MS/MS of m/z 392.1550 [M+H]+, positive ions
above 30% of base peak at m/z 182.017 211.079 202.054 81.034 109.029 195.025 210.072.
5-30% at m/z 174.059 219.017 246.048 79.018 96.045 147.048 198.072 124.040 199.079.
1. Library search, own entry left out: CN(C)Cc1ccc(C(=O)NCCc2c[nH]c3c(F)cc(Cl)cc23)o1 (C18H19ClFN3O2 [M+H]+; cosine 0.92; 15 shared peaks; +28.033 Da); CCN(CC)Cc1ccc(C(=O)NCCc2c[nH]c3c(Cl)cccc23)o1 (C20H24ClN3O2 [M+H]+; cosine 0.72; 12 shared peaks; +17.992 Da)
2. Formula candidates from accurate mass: C20H23ClFN3O2 (+3.7 ppm), C17H21N5O6 (-3.7 ppm), C10H27ClN7O5P (-5.8 ppm), C18H27F2NO2S2 (+6.6 ppm); 111 CHNOPSFCl formulas within 10 ppm
3. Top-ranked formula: C20H23ClFN3O2
4. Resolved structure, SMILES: CCN(CC)Cc1ccc(C(=O)NCCc2c[nH]c3cc(F)c(Cl)cc23)o1
5. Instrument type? Bruker timsTOF Pro 2
6. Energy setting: 60 eV
7. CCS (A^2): 183.5
